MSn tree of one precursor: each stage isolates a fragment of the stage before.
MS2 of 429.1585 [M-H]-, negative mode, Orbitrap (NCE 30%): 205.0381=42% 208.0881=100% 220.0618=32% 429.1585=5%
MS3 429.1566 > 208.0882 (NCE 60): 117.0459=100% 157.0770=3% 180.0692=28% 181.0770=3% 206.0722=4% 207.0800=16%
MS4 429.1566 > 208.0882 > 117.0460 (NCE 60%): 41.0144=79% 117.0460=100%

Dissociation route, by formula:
C24H21N4O4- -(C11H11NO4)-> C13H10N3- -(C6H5N)-> C7H5N2-
1. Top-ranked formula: C24H22N4O4
2. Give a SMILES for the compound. COc1ccc(C(=O)NCC(=O)Nc2ccc(-n3cnc4ccccc43)cc2)cc1OC
